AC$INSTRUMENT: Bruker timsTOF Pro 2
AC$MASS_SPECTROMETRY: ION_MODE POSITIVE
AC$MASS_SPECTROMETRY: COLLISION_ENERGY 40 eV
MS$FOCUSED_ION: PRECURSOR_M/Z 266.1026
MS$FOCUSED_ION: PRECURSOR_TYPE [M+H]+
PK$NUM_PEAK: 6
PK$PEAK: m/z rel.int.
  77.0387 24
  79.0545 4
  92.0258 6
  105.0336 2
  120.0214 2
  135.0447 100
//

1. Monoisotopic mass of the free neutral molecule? 265.0950
2. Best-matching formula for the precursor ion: C13H16NO5+
3. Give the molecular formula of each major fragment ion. 135.0447 C8H7O2+; 92.0258 C6H4O+; 79.0545 C6H7+; 77.0387 C6H5+
4. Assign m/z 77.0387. C6H5+
5. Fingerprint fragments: 135.0447 = methylenedioxybenzyl or methoxybenzoyl; 105.0336 = benzoyl; 77.0387 = phenyl
6. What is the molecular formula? C13H15NO5
7. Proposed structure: COc1ccccc1C(=O)NC1CCOC1C(=O)O
8. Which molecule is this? rac-(2R,3S)-3-(2-methoxybenzamido)oxolane-2-carboxylic acid
